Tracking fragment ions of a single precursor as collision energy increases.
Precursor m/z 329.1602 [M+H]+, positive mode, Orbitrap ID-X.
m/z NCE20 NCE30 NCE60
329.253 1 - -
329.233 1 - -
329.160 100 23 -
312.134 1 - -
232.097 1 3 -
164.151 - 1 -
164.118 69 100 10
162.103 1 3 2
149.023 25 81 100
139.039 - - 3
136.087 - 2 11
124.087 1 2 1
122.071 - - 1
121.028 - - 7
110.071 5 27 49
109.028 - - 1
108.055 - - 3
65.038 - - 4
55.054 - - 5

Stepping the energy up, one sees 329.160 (C17H21N4O3+) lose its lead to 149.023 (C8H5O3+).
fragments	164.118 C9H14N3+; 149.023 C8H5O3+; 136.087 C7H10N3+; 110.071 C5H8N3+
formula	C17H20N4O3
smiles	Cc1cc(N2CCC(NC(=O)c3ccc4c(c3)OCO4)CC2)n[nH]1
